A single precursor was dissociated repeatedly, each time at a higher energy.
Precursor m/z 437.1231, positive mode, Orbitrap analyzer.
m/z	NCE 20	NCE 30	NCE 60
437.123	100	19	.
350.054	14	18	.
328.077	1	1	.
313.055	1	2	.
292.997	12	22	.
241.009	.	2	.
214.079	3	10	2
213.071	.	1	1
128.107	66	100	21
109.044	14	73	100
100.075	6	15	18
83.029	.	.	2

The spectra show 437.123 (C21H27BrFN2O2+) as the strongest signal at low energy, with 109.044 (C7H6F+) taking its place at high energy.
1. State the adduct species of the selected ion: [M+H]+
2. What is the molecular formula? C21H26BrFN2O2
3. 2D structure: Fc1ccccc1COc1ccc(Br)cc1CNCCCN1CCOCC1
4. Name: N-{5-bromo-2-[(2-fluorobenzyl)oxy]benzyl}-N-[3-(4-morpholinyl)propyl]amine
